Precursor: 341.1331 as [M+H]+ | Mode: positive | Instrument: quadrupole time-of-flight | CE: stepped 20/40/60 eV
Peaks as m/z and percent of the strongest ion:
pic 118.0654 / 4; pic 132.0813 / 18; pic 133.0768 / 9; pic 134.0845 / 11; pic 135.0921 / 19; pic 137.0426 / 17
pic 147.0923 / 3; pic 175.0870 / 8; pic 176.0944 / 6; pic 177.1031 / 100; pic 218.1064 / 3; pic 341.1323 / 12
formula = C19H20N2O2S
smiles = CC(=O)N1CCc2cc(NC(=O)CSc3ccc(C)cc3)ccc21
